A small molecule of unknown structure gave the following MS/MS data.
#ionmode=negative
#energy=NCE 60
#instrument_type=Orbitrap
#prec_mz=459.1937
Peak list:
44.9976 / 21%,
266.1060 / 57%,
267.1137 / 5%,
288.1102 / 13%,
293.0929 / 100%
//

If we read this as [M+HCOO]-, the neutral should be 459.1937 - 44.9982 = 414.1955 Da.
Q: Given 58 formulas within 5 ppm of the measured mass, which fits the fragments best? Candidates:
C23H27FN2O4 0.0 ppm, 100%
C15H28F6N2O4 +0.4 ppm, 100%
C19H26N8OS +1.1 ppm, 100%
C20H31ClF4O2 +1.5 ppm, 100%
C26H26N2O3 +2.8 ppm, 100%
The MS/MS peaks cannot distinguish C23H27FN2O4 from C26H26N2O3. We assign C23H27FN2O4 (0.0 ppm error, RDBE 11).
Major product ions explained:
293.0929 C17H13N2O3-, loss of C7H15FO3
288.1102 C15H16N2O4-, loss of C9H12FO2
267.1137 C16H15N2O2-, loss of C8H13FO4
Annotated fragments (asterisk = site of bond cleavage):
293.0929 *NC(=O)c1cc(*)c(NC(C)=O)c(OC(C)c2ccccc2)c1
288.1102 *Oc1cc(C(=O)NC2CCC(O)CC2)cc(*)c1NC(C)=O
What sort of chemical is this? Benzenoids > Benzene and substituted derivatives > Benzoic acids and derivatives
Confirmed: CC(=O)Nc1c(F)cc(C(=O)NC2CCC(O)CC2)cc1OC(C)c1ccccc1 (C23H27FN2O4).
